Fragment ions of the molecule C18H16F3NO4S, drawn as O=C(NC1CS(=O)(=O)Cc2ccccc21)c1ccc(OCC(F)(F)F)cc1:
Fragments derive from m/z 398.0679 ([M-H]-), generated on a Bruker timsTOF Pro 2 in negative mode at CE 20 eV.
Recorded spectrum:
strong (>30%): 334.1038 398.0660
medium (5-30%): 179.0143 179.0191 218.0437 304.0945
weak (<5%): 218.0507 219.0495 220.0750 221.0841
CCS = 215.1
